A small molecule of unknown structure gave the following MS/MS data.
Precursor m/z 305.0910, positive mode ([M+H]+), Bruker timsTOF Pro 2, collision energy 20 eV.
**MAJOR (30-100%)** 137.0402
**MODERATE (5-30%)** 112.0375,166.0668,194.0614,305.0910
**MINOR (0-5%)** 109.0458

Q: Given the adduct [M+H]+, what is the neutral mass? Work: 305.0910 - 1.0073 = 304.0837 Da.
Elemental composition C13H12F4N2O2 (+0.8 ppm, RDBE 7), picked from 61 formulas within 10 ppm.
Breaking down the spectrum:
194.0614 C10H9FNO2+, loss of C3H4F3N
166.0668 C9H9FNO+, loss of C4H4F3NO
137.0402 C8H6FO+, loss of C5H7F3N2O
112.0375 C3H5F3N+, loss of C10H8FNO2
Which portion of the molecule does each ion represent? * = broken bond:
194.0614 *C(=O)CN(*)C(=O)c1cc(C)cc(F)c1
137.0402 *C(=O)c1cc(C)cc(F)c1
112.0375 *CN(*)CC(F)(F)F
Record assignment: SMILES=Cc1cc(F)cc(C(=O)N2CC(=O)N(CC(F)(F)F)C2)c1; formula=C13H12F4N2O2
